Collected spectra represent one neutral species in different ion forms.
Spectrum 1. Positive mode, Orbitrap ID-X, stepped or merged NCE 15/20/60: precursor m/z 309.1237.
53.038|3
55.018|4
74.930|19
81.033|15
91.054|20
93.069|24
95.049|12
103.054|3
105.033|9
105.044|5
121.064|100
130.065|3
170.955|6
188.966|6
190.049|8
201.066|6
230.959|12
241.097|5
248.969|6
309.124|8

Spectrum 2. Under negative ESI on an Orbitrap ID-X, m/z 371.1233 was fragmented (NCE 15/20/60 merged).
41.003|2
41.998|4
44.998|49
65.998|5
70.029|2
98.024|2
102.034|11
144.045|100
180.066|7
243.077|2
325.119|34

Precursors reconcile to 326.1270 from 309.1237 as [M+H-H2O]+, 326.1251 from 371.1233 as [M+HCOO]-.
1. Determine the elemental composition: C18H18N2O4
2. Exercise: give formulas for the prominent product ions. from the [M+HCOO]- precursor, 325.119 C18H17N2O4-, 180.066 C9H10NO3-, 144.045 C9H6NO-, 65.998 C3NO-, 41.998 CNO-
3. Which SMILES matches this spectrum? c1c(C(=O)NCC(C)(O)Cc2ccco2)noc1-c1ccccc1
